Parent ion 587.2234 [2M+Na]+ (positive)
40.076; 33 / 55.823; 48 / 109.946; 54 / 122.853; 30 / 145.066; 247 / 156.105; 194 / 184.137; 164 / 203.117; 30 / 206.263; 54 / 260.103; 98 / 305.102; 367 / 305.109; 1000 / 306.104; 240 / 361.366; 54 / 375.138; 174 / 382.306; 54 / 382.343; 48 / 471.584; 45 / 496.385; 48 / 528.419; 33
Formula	C17H15FN2O
Groups	amide; benzene ring; indole; aryl fluoride
Smiles	Cc1cc(CNC(=O)c2ccc3cc[nH]c3c2)ccc1F
Instrument	Bruker timsTOF Pro 2
Collision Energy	60 eV
Ccs	284.9
